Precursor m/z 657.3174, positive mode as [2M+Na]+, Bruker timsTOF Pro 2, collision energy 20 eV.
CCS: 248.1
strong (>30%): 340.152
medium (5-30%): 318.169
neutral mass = 317.1627
formula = C18H23NO4
fragments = 340.152 C18H23NNaO4+
rdbe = 8
